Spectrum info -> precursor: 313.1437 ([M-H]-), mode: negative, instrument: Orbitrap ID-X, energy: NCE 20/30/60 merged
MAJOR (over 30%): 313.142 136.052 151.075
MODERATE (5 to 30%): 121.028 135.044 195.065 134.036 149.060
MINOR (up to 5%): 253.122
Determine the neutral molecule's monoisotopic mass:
314.1518
Which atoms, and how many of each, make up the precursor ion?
C19H21O4-
What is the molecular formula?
C19H22O4
Rings/DBs:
9
Detected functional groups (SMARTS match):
carboxylic acid; methoxy; benzene ring
Annotated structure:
COc1ccc(CCC(=O)O)cc1OCCCc1ccccc1
What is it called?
3-(4-Methoxy-3-(3-phenylpropoxy)phenyl)propanoic acid
